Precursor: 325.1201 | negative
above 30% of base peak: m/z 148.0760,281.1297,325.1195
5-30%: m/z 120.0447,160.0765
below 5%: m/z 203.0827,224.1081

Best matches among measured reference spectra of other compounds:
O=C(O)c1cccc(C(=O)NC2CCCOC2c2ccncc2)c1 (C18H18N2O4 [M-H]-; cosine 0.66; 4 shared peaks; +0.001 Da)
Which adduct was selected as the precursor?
[M-H]-
Candidate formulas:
C18H18N2O4 (+2.2 ppm), C16H15FN6O (-5.4 ppm), C11H23FN4O2S2 (+8.4 ppm), C7H19F4N6O2P (+9.4 ppm), C16H17F3N2O2 (+9.7 ppm); 55 CHNOPSFCl formulas within 10 ppm
Best-fit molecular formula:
C18H18N2O4
What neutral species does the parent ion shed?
CO2 (carbon dioxide) to 281.1297
Resolved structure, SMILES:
CNC(=O)c1cccc(CCNC(=O)c2ccc(C(=O)O)cc2)c1
Instrument:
Bruker timsTOF Pro 2
Which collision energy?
20 eV
Collision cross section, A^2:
174.3
